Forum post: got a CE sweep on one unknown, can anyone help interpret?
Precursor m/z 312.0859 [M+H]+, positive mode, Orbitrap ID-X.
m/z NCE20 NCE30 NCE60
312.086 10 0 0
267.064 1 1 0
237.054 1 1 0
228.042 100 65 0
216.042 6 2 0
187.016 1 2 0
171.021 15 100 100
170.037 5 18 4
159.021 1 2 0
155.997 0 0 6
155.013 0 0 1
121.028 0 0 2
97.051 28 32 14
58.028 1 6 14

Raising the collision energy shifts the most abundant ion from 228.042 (C10H11ClNO3+) to 171.021 (C8H8ClO2+).
Main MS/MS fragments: 228.042 C10H11ClNO3+, 171.021 C8H8ClO2+, 170.037 C8H9ClNO+, 97.051 C3H5N4+, 58.028 C2H4NO+. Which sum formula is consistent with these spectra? C12H14ClN5O3. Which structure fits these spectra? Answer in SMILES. COc1cc(CNc2ncn[nH]2)cc(Cl)c1OCC(N)=O.
